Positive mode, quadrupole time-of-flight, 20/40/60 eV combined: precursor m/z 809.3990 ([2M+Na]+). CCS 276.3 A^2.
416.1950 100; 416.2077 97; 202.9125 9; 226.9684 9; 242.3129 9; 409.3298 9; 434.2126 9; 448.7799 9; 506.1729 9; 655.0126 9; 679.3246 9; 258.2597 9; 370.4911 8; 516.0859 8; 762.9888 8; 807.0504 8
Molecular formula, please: C23H27N3O3. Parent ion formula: C46H54N6NaO6+. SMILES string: CC(C)NC(=O)Cc1ccc(NC(=O)Cc2ccc(NC(=O)C3CC3)cc2)cc1.
